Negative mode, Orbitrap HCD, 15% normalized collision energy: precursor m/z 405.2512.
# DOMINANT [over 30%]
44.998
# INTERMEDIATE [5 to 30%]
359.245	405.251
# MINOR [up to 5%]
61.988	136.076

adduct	[M+HCOO]-
formula	C20H32N4O2
fragments	359.245 C20H31N4O2-, 136.076 C8H10NO-
neutral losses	CH2O2 (formic acid from the adduct) to 359.245
smiles	COCc1cccc(NC(=O)NC2CCN(C3CCN(C)CC3)CC2)c1
